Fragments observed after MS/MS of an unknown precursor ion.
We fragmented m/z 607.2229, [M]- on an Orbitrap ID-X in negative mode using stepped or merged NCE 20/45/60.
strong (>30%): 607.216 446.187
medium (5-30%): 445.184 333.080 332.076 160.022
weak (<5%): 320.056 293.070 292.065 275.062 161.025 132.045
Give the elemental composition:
C32H32F3N5O2S
Any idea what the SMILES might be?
CCN1CCN(Cc2ccc(NC(=O)c3ccc(C)c(NC(=O)c4cncc(-c5cccs5)c4)c3)cc2C(F)(F)F)CC1
Structure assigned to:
ALW-II-41-27
